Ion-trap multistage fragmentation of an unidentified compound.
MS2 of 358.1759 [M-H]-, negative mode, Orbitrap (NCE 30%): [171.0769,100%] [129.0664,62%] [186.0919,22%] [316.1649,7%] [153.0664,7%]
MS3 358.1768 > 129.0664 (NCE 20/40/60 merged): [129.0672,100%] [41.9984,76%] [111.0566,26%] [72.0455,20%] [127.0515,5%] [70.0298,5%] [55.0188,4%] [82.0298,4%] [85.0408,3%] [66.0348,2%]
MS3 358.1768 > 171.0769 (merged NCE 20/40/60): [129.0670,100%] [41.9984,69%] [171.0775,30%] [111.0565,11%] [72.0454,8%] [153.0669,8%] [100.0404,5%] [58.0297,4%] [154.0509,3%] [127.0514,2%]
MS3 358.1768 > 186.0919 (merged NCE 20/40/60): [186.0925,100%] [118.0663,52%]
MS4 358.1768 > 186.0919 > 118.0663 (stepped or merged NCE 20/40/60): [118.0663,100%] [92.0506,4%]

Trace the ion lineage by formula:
C19H24N3O4- -(C14H15NO2)-> C5H9N2O2-
C19H24N3O4- -(C12H13NO)-> C7H11N2O3-
C19H24N3O4- -(C7H12N2O3)-> C12H12NO- -(C4H4O)-> C8H8N-
- Suggest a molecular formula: C19H25N3O4
- Proposed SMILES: CC(=O)N1CC(O)CC1C(=O)NC(C)c1ccc(NC(=O)C2CC2)cc1
